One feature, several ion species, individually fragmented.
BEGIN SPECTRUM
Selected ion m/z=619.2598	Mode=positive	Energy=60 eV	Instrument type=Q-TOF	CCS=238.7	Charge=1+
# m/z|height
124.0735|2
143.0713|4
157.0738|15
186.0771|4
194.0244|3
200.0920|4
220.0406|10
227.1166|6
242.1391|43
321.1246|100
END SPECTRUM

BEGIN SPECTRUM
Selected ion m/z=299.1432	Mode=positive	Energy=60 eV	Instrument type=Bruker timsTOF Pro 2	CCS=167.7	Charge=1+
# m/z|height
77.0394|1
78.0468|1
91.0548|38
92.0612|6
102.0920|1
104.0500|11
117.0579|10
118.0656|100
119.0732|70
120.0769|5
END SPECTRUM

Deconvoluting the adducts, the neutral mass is 298.1353 from 619.2598 as [2M+Na]+, 298.1359 from 299.1432 as [M+H]+.
Give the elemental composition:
C14H22N2O3S
Fragmentation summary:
from the [M+H]+ precursor, 119.0732 C8H9N+; 118.0656 C8H8N+; 117.0579 C8H7N+; 91.0548 C7H7+
Structural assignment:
C(C)(C)CC(=O)NC(C)c1ccccc1NS(C)(=O)=O
Record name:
N-[1-(2-methanesulfonamidophenyl)ethyl]-3-methylbutanamide
